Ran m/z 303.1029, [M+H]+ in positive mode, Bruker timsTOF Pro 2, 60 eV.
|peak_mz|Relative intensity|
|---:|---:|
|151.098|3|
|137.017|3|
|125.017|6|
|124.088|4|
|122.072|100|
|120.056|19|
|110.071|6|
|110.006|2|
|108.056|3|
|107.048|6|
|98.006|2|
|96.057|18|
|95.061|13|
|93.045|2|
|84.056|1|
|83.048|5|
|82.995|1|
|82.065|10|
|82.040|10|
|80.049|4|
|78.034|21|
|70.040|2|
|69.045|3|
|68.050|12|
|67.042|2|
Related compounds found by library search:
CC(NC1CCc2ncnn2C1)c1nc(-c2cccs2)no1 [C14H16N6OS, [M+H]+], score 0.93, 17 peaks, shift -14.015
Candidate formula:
C13H14N6OS
Substructures:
secondary amine, thiophene
In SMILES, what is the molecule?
c1csc(-c2noc(CNC3CCc4ncnn4C3)n2)c1
Which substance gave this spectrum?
N-{[3-(thiophen-2-yl)-1,2,4-oxadiazol-5-yl]methyl}-5H,6H,7H,8H-[1,2,4]triazolo[1,5-a]pyridin-6-amine
